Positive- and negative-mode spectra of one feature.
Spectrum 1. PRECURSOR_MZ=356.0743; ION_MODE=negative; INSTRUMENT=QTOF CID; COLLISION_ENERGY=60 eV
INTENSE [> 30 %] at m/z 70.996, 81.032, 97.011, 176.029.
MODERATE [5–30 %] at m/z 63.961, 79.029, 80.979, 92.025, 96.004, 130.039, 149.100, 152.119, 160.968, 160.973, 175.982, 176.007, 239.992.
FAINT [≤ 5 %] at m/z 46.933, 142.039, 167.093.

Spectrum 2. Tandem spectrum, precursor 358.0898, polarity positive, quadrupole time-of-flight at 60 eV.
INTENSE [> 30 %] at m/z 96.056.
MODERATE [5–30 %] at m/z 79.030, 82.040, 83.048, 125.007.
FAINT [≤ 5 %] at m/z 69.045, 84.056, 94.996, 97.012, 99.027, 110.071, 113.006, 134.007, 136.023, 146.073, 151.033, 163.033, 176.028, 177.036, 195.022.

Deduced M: 357.0816 from 356.0743 as [M-H]-; 357.0825 from 358.0898 as [M+H]+.
Q: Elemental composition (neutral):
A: C14H19N3O4S2
Q: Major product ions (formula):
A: from the [M+H]+ precursor, 125.007 C6H5OS+, 96.056 C4H6N3+, 84.056 C3H6N3+, 82.040 C3H4N3+, 79.030 C4H3N2+
Q: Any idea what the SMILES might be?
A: Cc1cc(S(=O)(=O)Nc2ccn(CCC(C)C)n2)sc1C(=O)O
